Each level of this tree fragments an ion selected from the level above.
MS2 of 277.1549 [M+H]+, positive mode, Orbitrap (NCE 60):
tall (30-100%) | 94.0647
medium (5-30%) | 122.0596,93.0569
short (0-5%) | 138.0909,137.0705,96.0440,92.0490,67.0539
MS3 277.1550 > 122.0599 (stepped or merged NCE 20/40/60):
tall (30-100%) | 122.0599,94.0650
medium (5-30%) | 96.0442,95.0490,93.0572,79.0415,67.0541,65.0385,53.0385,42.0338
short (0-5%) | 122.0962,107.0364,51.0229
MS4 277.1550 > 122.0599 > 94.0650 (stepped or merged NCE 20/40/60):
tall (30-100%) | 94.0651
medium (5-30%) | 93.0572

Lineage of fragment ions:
C15H21N2O3+ -(C8H13NO2)-> C7H8NO+ -(CO)-> C6H8N+
Anyone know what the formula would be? C15H20N2O3
Which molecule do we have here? 3-[1-(2-methylpyridine-4-carbonyl)piperidin-4-yl]propanoic acid
What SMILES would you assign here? C(=O)(O)CCC1CCN(C(=O)c2ccnc(C)c2)CC1
